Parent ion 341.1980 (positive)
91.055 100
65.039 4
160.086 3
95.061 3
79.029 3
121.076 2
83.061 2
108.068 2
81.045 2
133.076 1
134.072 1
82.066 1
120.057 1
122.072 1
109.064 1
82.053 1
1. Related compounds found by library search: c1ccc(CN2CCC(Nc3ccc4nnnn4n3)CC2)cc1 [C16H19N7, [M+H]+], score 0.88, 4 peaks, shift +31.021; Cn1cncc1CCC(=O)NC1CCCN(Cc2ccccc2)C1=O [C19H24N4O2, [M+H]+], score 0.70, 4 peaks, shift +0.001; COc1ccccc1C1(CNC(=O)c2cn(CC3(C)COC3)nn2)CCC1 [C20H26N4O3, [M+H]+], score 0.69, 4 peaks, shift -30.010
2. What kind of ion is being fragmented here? [M+H]+
3. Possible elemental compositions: C19H24N4O2 (+2.3 ppm), C17H29N2O3P (-2.5 ppm), C9H25FN10OS (-3.0 ppm), C14H22F2N8 (-8.3 ppm), C13H29ClN4O4 (+8.8 ppm); 37 CHNOPSFCl formulas within 10 ppm
4. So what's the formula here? C19H24N4O2
5. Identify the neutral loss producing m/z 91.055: C12H18N4O2
6. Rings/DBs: 10
7. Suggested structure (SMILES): CCCC1CN(c2ccc(C(=O)O)nn2)CCN1Cc1ccccc1
8. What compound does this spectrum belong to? 6-(4-benzyl-3-propylpiperazin-1-yl)pyridazine-3-carboxylic acid
9. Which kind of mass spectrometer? Bruker timsTOF Pro 2
10. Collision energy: 60 eV
11. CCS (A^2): 184.3
